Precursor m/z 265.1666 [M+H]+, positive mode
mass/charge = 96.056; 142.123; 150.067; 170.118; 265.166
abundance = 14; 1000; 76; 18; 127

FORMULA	C13H20N4O2
RDBE	6
SMILES	C1CN(C(C)C(=O)Nc2ncccn2)CC(CC)O1
INSTRUMENT	Bruker timsTOF Pro 2
COLLISION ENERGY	20 eV
CCS	160.2
